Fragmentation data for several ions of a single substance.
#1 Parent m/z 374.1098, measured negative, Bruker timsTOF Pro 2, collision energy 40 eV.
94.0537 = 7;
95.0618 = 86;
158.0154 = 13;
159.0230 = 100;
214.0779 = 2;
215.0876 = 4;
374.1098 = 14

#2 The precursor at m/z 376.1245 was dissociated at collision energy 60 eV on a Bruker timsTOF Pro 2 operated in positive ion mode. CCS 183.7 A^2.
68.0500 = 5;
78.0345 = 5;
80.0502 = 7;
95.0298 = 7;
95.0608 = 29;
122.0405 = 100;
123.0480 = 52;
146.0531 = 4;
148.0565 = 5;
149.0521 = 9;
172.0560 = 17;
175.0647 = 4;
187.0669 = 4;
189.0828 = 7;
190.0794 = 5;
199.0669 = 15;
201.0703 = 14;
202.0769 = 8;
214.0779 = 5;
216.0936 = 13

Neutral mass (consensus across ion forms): 375.1171 from 374.1098 as [M-H]-, 375.1172 from 376.1245 as [M+H]+
Question: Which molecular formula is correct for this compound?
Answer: C17H18FN5O2S
Question: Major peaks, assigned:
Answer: from the [M+H]+ precursor, 216.0936 C12H11FN3+; 199.0669 C12H8FN2+; 189.0828 C11H10FN2+; 172.0560 C11H7FN+; 95.0608 C5H7N2+
Question: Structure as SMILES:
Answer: Cc1c(S(=O)(=O)Nc2c(-c3cccc(F)c3)n[nH]c2C2CC2)cnn1C
Question: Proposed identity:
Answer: N-[5-cyclopropyl-3-(3-fluorophenyl)-1H-pyrazol-4-yl]-1,5-dimethyl-1H-pyrazole-4-sulfonamide
